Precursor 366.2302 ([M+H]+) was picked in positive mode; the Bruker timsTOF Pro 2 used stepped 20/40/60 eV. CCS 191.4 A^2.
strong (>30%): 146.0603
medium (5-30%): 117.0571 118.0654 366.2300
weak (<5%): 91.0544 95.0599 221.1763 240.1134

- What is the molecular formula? C21H27N5O
- Structure, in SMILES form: Cn1ccnc1CN(C(=O)c1ccc2c(c1)CCN2)C1CC12CCNCC2
- Name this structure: N-{6-azaspiro[2.5]octan-1-yl}-N-[(1-methyl-1H-imidazol-2-yl)methyl]-2,3-dihydro-1H-indole-5-carboxamide
